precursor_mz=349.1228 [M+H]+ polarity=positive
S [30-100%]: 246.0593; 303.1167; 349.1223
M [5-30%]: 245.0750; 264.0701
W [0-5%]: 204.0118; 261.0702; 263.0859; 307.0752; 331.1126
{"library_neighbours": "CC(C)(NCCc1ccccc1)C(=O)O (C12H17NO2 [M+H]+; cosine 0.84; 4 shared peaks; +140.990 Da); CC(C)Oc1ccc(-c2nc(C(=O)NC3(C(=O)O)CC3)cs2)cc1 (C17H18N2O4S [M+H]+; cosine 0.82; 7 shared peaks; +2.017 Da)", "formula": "C17H20N2O4S", "precursor_ion": "C17H21N2O4S+", "neutral_losses": "CH2O2 (formic acid (or H2O + CO)) to 303.1167", "smiles": "CC(C)Oc1ccc(-c2nc(C(=O)NC(C)(C)C(=O)O)cs2)cc1", "instrument": "Bruker timsTOF Pro 2", "collision_energy": "20 eV"}
